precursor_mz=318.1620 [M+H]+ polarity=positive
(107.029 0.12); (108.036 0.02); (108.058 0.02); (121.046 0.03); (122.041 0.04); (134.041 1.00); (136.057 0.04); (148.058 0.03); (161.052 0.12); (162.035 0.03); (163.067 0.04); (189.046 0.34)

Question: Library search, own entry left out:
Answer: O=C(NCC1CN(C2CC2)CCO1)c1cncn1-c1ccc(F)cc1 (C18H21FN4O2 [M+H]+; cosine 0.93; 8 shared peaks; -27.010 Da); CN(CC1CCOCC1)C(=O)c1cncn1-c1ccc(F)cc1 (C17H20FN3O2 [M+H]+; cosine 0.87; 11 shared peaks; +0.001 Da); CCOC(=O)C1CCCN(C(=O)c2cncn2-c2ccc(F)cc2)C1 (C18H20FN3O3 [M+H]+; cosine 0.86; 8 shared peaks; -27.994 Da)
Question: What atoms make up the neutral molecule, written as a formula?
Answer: C17H20FN3O2
Question: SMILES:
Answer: CN(CC1CCCOC1)C(=O)c1cncn1-c1ccc(F)cc1
Question: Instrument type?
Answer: Bruker timsTOF Pro 2
Question: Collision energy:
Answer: 60 eV
Question: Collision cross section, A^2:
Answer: 173.7
